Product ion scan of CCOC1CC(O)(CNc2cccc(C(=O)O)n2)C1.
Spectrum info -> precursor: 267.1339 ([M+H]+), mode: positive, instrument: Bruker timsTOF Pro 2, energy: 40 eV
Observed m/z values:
+++ [over 30%] | 130.0660, 142.0536, 157.0767
++ [5 to 30%] | 83.0499, 93.0455, 97.0652, 103.0549, 104.0500, 105.0460, 117.0581, 145.0768, 146.0848, 147.0928, 155.0616, 156.0692, 159.0926, 175.0878, 185.0716, 203.0829
CCS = 160.8
